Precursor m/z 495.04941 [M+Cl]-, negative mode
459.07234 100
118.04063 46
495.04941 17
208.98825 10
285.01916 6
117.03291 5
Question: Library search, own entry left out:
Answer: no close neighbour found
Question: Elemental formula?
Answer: C21H15F3N4O3S
Question: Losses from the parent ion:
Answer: ClH (hydrogen chloride) to 459.07234
Question: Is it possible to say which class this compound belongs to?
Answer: Benzenoids > Benzene and substituted derivatives > Trifluoromethylbenzenes
Question: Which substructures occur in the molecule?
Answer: amide, sulfone, benzene ring, pyridine, pyrazole, trifluoromethyl
Question: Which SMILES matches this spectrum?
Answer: O=C(NCc1ccc(S(=O)(=O)c2cccc(C(F)(F)F)c2)cc1)c1cnc2[nH]ncc2c1
Question: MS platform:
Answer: Orbitrap ID-X
Question: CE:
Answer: merged NCE 15/20/60
